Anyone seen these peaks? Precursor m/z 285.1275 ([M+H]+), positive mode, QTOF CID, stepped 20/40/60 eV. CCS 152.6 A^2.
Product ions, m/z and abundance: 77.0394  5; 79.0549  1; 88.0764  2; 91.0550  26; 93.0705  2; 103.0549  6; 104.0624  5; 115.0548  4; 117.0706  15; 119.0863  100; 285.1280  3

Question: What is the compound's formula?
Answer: C13H20N2O3S
Question: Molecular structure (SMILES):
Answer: C1CN(S(=O)(=O)NCCc2ccccc2C)CCO1
